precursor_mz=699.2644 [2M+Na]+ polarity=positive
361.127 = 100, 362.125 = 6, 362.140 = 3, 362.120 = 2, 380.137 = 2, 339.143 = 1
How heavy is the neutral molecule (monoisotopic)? 338.1379
Molecular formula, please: C18H18N4O3
Which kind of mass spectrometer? Bruker timsTOF Pro 2
Energy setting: 20 eV
Collision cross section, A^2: 265.2
